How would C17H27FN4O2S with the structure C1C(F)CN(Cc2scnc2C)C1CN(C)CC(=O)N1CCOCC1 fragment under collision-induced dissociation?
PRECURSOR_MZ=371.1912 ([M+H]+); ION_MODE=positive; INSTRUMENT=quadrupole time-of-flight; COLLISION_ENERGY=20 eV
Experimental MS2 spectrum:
x: [112.022, 213.086, 371.192]
ab: [81, 1000, 730]
annotation: ["C5H6NS+", "C10H14FN2S+", "C17H28FN4O2S+"]
